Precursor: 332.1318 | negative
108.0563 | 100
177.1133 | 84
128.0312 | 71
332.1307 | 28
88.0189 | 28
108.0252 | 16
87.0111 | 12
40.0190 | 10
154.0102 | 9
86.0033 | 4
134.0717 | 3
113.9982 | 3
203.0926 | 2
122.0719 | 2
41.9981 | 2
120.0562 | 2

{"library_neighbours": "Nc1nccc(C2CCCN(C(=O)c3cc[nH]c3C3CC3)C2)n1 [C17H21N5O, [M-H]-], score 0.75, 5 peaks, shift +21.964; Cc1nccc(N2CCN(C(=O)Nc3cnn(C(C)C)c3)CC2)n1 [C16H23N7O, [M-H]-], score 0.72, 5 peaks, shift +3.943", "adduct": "[M-H]-", "candidate_formulas": "C19H16FN5 (+0.3 ppm), C12H26Cl2FN3O2 (+1.4 ppm), C16H17F2N5O (-3.1 ppm), C8H19ClF3N9 (-4.0 ppm); 24 CHNOPSFCl formulas within 5 ppm", "formula": "C16H17F2N5O", "smiles": "C(=O)(Nc1cc(F)cc(F)c1)N1CCN(c2ccc(C)nn2)CC1", "instrument": "Orbitrap ID-X, MSn scans merged into one pseudo-MS2", "collision_energy": "NCE 20/30/40/60 merged"}
